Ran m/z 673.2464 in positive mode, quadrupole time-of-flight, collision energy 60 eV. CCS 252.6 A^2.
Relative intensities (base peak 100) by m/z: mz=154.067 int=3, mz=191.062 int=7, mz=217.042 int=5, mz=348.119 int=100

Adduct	[2M+Na]+
Formula	C15H23N3OS2
Name	1-[1-(2-cyclopropyl-1,3-thiazol-4-yl)ethyl]-3-[(2-methylthiolan-2-yl)methyl]urea
Smiles	CC(NC(=O)NCC1(C)CCCS1)c1csc(C2CC2)n1
